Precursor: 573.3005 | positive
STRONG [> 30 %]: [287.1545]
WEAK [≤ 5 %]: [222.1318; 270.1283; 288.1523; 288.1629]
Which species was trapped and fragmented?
[2M+H]+
Enter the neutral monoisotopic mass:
286.1463
Which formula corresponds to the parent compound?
C12H22N4O2S
Deduce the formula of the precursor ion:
C24H45N8O4S2+
MS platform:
Bruker timsTOF Pro 2
CE:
20 eV
CCS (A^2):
237.3
